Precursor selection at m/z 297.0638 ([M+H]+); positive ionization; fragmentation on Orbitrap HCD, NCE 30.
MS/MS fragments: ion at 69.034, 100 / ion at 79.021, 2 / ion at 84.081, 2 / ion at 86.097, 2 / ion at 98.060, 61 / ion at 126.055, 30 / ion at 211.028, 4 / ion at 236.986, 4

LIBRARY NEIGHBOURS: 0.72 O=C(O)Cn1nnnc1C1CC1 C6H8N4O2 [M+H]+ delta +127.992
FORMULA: C13H13ClN2O4
FRAGMENTS: 126.055 C6H8NO2+, 98.060 C5H8NO+, 69.034 C4H5O+
SMILES: O=C(CNC(=O)C1CC1)Nc1ccc(Cl)c(C(=O)O)c1
